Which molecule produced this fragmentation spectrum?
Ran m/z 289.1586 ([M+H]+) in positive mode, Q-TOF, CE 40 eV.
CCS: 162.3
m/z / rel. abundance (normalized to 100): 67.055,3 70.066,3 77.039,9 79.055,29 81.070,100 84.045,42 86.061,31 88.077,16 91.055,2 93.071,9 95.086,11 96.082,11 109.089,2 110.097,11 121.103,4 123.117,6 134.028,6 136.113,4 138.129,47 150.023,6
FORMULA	C13H24N2O3S
GROUPS	sulfonamide, morpholine, pyrrolidine
SMILES	O=S(=O)(N1CCOCC1)N1CCCC1C1CCCC1
